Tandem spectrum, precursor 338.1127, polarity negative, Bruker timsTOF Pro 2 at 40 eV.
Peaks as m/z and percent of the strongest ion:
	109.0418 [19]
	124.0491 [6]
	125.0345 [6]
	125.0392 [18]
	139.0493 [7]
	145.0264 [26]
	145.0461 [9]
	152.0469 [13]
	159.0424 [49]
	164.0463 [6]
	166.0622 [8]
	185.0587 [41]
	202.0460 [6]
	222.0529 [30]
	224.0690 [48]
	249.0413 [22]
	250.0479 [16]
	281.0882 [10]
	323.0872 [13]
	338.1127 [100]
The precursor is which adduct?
[M-H]-
Exact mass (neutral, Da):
339.1195
What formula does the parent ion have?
C16H15F3N3O2-
Determine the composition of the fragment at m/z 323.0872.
C15H12F3N3O2-
Chemical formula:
C16H16F3N3O2
Putative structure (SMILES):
Cn1nc(C(=O)N2CC(Cc3cccc(C(F)(F)F)c3)C2)cc1O
